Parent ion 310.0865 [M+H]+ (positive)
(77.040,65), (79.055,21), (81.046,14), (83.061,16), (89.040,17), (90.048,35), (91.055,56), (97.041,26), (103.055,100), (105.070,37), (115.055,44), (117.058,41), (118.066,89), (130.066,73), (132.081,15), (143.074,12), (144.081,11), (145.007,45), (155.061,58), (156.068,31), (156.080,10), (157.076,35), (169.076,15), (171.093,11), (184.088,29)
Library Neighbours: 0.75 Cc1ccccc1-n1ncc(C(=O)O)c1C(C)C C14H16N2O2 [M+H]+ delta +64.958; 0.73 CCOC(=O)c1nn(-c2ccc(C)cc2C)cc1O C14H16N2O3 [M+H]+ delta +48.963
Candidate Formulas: C13H12F5NO2 (+1.3 ppm), C10H13F6NO3 (-2.4 ppm), C13H15N3O4S (+2.9 ppm); 57 CHNOPSFCl formulas within 10 ppm
Formula: C13H15N3O4S
Fragments: 145.007 C4H5N2O2S+; 130.066 C9H8N+; 118.066 C8H8N+; 117.058 C8H7N+; 115.055 C9H7+; 103.055 C8H7+; 91.055 C7H7+; 77.040 C6H5+
Smiles: c1c(CCNS(=O)(=O)c2ccnn2C)cccc1C(=O)O
Name: 3-[2-(1-methyl-1H-pyrazole-5-sulfonamido)ethyl]benzoic acid
Instrument: Bruker timsTOF Pro 2
Collision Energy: 60 eV
Ccs: 159.2
